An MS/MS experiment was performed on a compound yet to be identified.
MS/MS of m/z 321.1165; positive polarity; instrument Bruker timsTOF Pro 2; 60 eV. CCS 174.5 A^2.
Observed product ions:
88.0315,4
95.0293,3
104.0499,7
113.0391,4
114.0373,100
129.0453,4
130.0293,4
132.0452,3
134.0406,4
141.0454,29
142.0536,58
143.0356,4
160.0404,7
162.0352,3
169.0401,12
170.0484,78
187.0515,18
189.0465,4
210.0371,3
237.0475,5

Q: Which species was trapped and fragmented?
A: [M+H]+
Q: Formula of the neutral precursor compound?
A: C15H14F2N4O2
Q: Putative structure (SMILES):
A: CC(C#N)CNC(=O)c1c[nH]nc1-c1cccc(OC(F)F)c1
Q: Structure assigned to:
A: N-(2-cyano-2-methylethyl)-3-[3-(difluoromethoxy)phenyl]-1H-pyrazole-4-carboxamide
